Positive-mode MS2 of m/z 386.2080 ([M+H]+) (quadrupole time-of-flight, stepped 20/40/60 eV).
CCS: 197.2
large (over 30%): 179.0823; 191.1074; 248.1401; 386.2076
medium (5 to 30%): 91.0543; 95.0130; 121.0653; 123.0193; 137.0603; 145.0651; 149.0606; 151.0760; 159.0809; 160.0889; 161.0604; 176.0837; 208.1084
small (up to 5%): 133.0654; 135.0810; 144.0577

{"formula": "C21H27N3O4", "smiles": "CCCCn1nc(C(=O)N2CCCC2c2cc(OC)ccc2OC)ccc1=O", "name": "2-butyl-6-[2-(2,5-dimethoxyphenyl)pyrrolidine-1-carbonyl]-2,3-dihydropyridazin-3-one"}
